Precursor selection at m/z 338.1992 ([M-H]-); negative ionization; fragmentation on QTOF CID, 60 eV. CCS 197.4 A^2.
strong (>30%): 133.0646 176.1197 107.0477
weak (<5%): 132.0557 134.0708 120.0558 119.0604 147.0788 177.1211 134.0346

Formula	C19H25N5O
Smiles	CC(NCC(=O)Nc1ccc(N2CCCCC2)nc1)c1ccncc1
